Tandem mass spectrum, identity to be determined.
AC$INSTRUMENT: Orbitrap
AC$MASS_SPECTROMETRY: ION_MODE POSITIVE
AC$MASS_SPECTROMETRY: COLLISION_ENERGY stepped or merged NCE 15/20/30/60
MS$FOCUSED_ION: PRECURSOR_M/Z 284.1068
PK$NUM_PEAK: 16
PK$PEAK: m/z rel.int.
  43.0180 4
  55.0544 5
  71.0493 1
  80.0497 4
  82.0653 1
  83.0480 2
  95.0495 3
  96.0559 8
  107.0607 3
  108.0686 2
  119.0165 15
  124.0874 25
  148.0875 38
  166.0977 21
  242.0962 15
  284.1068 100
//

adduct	[M+H]+
neutral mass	283.0991
precursor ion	C12H18N3O3S+
fragments	166.0977 C8H12N3O+; 148.0875 C8H10N3+; 124.0874 C6H10N3+
formula	C12H17N3O3S
rdbe	6
groups	amide, sulfone, pyrazole
smiles	CC(=O)Nc1cc(C2CC2)nn1C1CCS(=O)(=O)C1
